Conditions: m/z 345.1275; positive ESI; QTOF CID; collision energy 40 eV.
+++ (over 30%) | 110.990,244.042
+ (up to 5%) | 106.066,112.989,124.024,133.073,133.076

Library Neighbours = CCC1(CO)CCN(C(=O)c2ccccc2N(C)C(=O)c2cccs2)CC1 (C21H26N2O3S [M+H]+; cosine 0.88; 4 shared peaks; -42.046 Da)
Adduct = [M+H]+
Formula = C18H20N2O3S
Smiles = CN(C(=O)c1cccs1)c1ccccc1C(=O)NC1CCOCC1
